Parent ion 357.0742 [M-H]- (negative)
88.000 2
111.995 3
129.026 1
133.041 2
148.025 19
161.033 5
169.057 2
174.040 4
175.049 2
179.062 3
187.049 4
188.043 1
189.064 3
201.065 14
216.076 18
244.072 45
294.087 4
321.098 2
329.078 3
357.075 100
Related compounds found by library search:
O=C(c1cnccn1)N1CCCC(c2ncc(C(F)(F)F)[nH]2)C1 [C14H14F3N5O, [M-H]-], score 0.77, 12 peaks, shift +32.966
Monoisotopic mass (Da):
358.0808
Which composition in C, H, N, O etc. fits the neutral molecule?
C15H14ClF3N4O
Proposed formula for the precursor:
C15H13ClF3N4O-
What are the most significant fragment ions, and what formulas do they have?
294.087 C14H11F3N3O-; 216.076 C9H9F3N3-; 201.065 C9H8F3N2-; 187.049 C8H6F3N2-; 174.040 C7H5F3N2-; 161.033 C6H4F3N2-; 148.025 C5H3F3N2-
Which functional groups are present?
amide; pyridine; piperidine; imidazole; trifluoromethyl; aryl chloride
Compound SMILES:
O=C(c1ccncc1Cl)N1CCCC(c2ncc(C(F)(F)F)[nH]2)C1
MS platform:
Bruker timsTOF Pro 2
Energy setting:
40 eV
Collision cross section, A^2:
172.1
